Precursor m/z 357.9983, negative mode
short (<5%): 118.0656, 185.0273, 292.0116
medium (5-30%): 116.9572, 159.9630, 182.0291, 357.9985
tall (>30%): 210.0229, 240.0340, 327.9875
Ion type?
[M-H]-
Which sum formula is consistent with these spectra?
C14H14ClNO4S2
SMILES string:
S(=O)(=O)(CCO)c1ccc(CNC(=O)c2ccc(Cl)s2)cc1
Record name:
5-chloro-N-{[4-(2-hydroxyethanesulfonyl)phenyl]methyl}thiophene-2-carboxamide
Which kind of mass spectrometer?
Bruker timsTOF Pro 2
Which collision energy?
20 eV
Collision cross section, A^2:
182.4
